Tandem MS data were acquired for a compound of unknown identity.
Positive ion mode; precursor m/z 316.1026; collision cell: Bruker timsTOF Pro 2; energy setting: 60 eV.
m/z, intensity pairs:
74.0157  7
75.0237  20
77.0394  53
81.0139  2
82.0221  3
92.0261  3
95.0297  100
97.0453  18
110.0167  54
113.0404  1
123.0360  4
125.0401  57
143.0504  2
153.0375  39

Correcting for [M+H]+, the parent compound comes out at 316.1026 - 1.0073 = 315.0953 Da.
A 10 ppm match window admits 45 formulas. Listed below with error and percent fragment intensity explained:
C15H14FN5S -0.2 ppm, 100%
C9H13F4N5O3 -0.4 ppm, 100%
C12H12F3N5O2 +3.2 ppm, 100%
C14H18FNO4S +4.0 ppm, 100%
C15H11F2N5O +6.8 ppm, 100%
No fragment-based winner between C14H18FNO4S and C15H14FN5S; C14H18FNO4S is assigned (+4.0 ppm, RDBE 6).
Reading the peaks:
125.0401 C7H6FO+, loss of C7H13NO3S
110.0167 C6H3FO+, loss of C8H16NO3S
97.0453 C6H6F+, loss of C8H13NO4S
95.0297 C6H4F+, loss of C8H15NO4S
82.0221 C5H3F+, loss of C9H16NO4S
Assign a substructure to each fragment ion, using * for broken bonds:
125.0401 *c1ccc(F)c(OC)c1
110.0167 *Oc1cc(*)ccc1F
97.0453 *c1ccc(F)c(*)c1
95.0297 *c1ccc(F)c(*)c1
The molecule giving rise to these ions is COc1cc(C(=O)N(C)CC2CCS(=O)(=O)C2)ccc1F (C14H18FNO4S).
